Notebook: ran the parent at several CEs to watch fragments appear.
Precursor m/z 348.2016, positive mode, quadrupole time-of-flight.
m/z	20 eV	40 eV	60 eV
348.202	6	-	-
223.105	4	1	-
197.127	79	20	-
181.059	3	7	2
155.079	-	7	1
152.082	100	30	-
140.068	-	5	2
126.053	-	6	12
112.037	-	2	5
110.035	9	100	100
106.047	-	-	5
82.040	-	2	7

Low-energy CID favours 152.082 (C7H10N3O+), whereas high-energy CID favours 110.035 (C4H4N3O+).
{"adduct": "[M+H]+", "formula": "C15H24F3N5O", "smiles": "CC1CN(CC(F)(F)F)CCN(C(=O)Nc2cnn(C(C)C)c2)C1"}
